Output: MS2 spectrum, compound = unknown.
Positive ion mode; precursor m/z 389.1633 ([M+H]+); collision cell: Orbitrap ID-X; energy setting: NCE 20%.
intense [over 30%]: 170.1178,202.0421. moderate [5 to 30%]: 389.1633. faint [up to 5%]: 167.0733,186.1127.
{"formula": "C21H25ClN2O3", "name": "Bepotastine", "smiles": "O=C(O)CCCN1CCC(OC(c2ccc(Cl)cc2)c2ccccn2)CC1"}
